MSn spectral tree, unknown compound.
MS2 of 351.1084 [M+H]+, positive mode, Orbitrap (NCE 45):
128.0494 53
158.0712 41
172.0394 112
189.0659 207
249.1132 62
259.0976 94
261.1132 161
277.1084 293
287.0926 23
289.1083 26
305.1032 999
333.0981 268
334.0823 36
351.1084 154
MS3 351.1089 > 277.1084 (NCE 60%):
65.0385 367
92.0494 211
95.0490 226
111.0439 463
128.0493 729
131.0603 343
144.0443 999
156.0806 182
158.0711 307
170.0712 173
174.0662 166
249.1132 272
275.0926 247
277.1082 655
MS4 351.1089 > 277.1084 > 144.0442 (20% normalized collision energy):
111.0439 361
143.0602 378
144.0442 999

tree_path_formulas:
C18H15N4O4+ -(C2H2O3)-> C16H13N4O+
Formula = C18H14N4O4
Smiles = O=C(O)c1cccc(Nc2ccnc(Nc3cccc(C(=O)O)c3)n2)c1
